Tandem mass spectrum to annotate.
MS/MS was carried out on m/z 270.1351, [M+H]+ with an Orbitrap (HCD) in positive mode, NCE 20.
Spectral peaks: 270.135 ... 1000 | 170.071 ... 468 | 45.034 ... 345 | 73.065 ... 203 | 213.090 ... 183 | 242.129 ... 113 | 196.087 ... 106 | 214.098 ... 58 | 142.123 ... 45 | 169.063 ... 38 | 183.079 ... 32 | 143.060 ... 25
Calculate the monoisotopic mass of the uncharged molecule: 269.1277. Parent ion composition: C14H16N5O+. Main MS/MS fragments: 73.065 C4H9O+, 45.034 C2H5O+. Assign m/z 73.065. C4H9O+. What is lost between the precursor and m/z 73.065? C10H7N5. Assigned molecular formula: C14H15N5O. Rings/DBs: 10. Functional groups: benzene ring. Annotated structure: CCOCCn1cc(-c2cnc3ccccc3n2)nn1.
